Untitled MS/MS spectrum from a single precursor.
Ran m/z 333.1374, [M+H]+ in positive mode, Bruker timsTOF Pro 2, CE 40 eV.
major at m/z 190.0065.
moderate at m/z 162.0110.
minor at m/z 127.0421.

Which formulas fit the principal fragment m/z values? 190.0065 C10H5ClNO+, 162.0110 C9H5ClN+. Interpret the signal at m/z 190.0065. C10H5ClNO+. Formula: C18H21ClN2O2. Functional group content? amide, benzene ring, pyridine, pyrrolidine, aryl chloride. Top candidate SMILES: c1ccnc2c(C(=O)N3CCC(OCC(C)C)C3)cc(Cl)cc12.
